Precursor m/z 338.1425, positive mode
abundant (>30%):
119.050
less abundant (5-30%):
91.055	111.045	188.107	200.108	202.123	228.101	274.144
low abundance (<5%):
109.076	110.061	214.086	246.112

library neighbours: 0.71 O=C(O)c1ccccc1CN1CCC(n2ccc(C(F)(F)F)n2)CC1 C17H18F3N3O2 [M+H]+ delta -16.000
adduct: [M+H]+
neutral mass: 337.1348
formula: C17H23NO4S
fragments: 274.144 C16H20NO3+, 202.123 C13H16NO+, 200.108 C13H14NO+, 119.050 C8H7O+, 91.055 C7H7+
name: ethyl 4-methanesulfinyl-1-(2-methylbenzoyl)piperidine-4-carboxylate
smiles: CCOC(=O)C1(S(C)=O)CCN(C(=O)c2ccccc2C)CC1
instrument: Bruker timsTOF Pro 2
collision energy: 40 eV
ccs: 251.9
